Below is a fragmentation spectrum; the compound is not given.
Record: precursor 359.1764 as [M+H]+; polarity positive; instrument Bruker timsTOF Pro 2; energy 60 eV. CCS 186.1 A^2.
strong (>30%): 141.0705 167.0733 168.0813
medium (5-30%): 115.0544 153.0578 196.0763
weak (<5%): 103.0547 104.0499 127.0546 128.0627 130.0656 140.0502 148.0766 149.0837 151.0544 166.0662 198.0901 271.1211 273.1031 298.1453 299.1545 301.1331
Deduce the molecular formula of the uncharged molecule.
C23H22N2O2
In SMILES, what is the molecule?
COc1cccc2c1N(C(=O)c1ccc(-c3ccccc3)nc1C)CCC2
Identify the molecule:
8-methoxy-1-(2-methyl-6-phenylpyridine-3-carbonyl)-1,2,3,4-tetrahydroquinoline
